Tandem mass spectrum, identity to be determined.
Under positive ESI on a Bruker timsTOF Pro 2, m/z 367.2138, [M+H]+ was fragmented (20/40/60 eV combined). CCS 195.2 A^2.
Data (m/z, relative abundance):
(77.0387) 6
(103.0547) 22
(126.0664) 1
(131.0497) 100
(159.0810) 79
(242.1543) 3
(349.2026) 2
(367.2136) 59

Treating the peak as [M+H]+ leaves a neutral of 367.2138 - 1.0073 = 366.2065 Da.
Formula: C21H26N4O2, +2.6 ppm, RDBE 11 (one of 41 candidates at 10 ppm).
Sub-formulas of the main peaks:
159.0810 C11H11O+, loss of C10H16N4O
131.0497 C9H7O+, loss of C12H20N4O
103.0547 C8H7+, loss of C13H20N4O2
77.0387 C6H5+, loss of C15H22N4O2; phenyl
Suggested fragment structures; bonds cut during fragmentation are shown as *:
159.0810 *C(=O)c1ccc(C2CCC2)cc1
77.0387 *c1ccc(*)cc1
It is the C21H26N4O2 compound drawn as COc1ccnc(NC2CCN(C(=O)c3ccc(C4CCC4)cc3)CC2)n1.
